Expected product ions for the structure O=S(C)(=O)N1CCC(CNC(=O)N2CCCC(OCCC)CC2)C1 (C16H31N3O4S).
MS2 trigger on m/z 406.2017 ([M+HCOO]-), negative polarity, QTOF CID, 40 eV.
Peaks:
78.984 66
93.996 25 CH4NO2S-
129.163 2
147.032 19
175.053 21
203.049 100 C7H11N2O3S-
203.057 22
